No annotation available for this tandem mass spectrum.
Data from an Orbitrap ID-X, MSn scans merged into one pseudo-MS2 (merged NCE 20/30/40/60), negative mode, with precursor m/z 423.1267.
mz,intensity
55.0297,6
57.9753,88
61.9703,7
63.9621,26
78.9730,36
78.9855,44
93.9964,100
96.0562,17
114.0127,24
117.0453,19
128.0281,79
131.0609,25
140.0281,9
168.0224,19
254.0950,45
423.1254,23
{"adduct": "[M-H]-", "precursor_ion": "C17H23N6O3S2-", "fragments": "131.0609 C8H7N2-; 128.0281 C4H6N3S-; 114.0127 C3H4N3S-; 93.9964 CH4NO2S-; 78.9855 CH3O2S-; 78.9730 HNO2S-; 63.9621 O2S-; 57.9753 CNS-", "formula": "C17H24N6O3S2", "rdbe": "9", "groups": "amide; aniline nitrogen; sulfonamide; thioether; benzene ring; piperazine", "smiles": "Cc1nnc(SCC(=O)Nc2ccccc2N2CCN(S(C)(=O)=O)CC2)n1C"}
